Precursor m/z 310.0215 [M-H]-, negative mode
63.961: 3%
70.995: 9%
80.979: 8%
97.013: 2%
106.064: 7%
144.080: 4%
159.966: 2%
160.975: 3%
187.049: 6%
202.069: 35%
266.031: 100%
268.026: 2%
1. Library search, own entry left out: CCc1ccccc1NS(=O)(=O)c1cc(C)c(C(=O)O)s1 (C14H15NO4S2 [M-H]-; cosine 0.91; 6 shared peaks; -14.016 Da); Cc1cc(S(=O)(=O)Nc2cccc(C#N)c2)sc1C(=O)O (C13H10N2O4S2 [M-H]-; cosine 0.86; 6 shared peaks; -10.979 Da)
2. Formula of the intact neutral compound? C13H13NO4S2
3. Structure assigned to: 3-methyl-5-[(2-methylphenyl)sulfamoyl]thiophene-2-carboxylic acid
4. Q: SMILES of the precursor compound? Cc1ccccc1NS(=O)(=O)c1cc(C)c(C(=O)O)s1
5. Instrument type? Bruker timsTOF Pro 2
6. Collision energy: 20/40/60 eV combined
7. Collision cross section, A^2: 233.2
